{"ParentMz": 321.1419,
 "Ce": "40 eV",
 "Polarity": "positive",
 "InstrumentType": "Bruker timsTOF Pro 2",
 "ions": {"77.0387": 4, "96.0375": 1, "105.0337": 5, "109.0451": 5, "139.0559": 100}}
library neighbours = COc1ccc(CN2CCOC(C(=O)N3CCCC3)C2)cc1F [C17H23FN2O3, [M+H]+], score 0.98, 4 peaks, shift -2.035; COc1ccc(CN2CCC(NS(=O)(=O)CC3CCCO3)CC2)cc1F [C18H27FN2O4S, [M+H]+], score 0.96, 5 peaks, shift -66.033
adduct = [M+H]+
formula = C17H18F2N2O2
fragments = 139.0559 C8H8FO+; 109.0451 C7H6F+; 105.0337 C7H5O+; 77.0387 C6H5+
diagnostic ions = 109.0451 = fluorobenzyl; 77.0387 = phenyl
smiles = COc1ccc(CN(C)C(=O)NCc2ccc(F)cc2)cc1F
name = 3-[(3-fluoro-4-methoxyphenyl)methyl]-1-[(4-fluorophenyl)methyl]-3-methylurea
